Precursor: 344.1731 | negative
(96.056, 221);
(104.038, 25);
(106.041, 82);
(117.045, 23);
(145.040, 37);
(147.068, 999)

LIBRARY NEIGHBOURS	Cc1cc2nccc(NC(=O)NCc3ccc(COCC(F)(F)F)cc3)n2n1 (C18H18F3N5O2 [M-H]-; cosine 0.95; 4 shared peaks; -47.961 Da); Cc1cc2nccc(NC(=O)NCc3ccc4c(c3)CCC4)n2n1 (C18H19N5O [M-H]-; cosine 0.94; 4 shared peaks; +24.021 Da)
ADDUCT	[M-H]-
NEUTRAL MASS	345.1801
CANDIDATE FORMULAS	C17H23N5O3 (+0.8 ppm), C12H26F3N5OS (-1.9 ppm), C11H24N9O2P (+3.8 ppm); 37 CHNOPSFCl formulas within 10 ppm
FORMULA	C17H23N5O3
SMILES	Cc1cc2nccc(NC(=O)N3CC(C)OC4(CCOCC4)C3)n2n1
INSTRUMENT	Bruker timsTOF Pro 2
COLLISION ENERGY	60 eV
CCS	183.9
